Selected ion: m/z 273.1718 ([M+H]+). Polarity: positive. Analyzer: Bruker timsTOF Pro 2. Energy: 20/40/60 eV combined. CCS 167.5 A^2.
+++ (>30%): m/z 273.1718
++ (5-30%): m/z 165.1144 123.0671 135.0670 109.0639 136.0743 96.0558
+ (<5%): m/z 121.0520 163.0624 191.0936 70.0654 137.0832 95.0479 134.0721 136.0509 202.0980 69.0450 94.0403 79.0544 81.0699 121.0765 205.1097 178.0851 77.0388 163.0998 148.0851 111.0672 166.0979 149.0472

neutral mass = 272.1637
precursor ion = C15H21N4O+
fragments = 165.1144 C8H13N4+; 135.0670 C6H7N4+; 123.0671 C5H7N4+
diagnostic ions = 70.0654 = pyrrolinium (proline/pyrrolidine immonium)
formula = C15H20N4O
rdbe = 8
groups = amide; aniline nitrogen; pyrrolidine; pyrimidine; alkyne
smiles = C#CCCCCC(=O)Nc1cncnc1N1CCCC1
name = N-[4-(pyrrolidin-1-yl)pyrimidin-5-yl]hept-6-ynamide
